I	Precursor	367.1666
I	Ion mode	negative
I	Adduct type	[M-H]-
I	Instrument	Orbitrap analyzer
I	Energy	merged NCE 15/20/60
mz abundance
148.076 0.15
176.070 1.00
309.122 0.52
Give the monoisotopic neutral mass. 368.1736. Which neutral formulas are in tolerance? C21H24N2O4 (+0.7 ppm), C13H25F5N2O4 (+1.2 ppm), C19H26F2N2OS (+1.3 ppm), C14H30ClN4O3P (-1.4 ppm), C9H24F4N8OS (+2.4 ppm); 33 CHNOPSFCl formulas within 5 ppm. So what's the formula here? C21H24N2O4. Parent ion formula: C21H23N2O4-. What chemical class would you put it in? Organooxygen compounds / Ethers. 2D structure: CC1(C)OC(C(=O)NCc2ccccc2)C(C(=O)NCc2ccccc2)O1. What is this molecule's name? N~4~,N~5~-dibenzyl-2,2-dimethyl-1,3-dioxolane-4,5-dicarboxamide.
